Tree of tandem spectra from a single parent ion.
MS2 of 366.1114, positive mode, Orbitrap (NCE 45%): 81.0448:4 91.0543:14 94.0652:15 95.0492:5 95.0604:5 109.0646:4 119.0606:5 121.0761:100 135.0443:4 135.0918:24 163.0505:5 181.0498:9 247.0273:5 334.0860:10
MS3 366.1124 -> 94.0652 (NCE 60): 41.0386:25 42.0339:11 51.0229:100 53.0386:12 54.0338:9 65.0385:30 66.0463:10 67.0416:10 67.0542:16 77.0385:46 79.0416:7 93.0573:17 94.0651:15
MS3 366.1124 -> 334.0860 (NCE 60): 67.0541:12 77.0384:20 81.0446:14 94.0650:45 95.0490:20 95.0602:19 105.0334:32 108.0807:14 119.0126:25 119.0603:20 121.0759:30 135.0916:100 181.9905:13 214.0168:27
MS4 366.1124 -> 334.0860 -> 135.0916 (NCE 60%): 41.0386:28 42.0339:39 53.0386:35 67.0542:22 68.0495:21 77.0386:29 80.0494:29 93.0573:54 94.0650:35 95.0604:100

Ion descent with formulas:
C16H20N3O5S+ -(C10H12N2O5S)-> C6H8N+
C16H20N3O5S+ -(CH4O)-> C15H16N3O4S+
Adduct	[M+H]+
Formula	C16H19N3O5S
Smiles	COC(=O)c1ccc(OC)c(S(=O)(=O)NC2CCn3nccc3C2)c1
